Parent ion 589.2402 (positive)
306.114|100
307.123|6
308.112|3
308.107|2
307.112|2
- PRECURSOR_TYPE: [2M+Na]+
- What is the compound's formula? C14H21NO3S
- MS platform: Bruker timsTOF Pro 2
- Which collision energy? 20 eV
- Collision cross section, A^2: 239.1
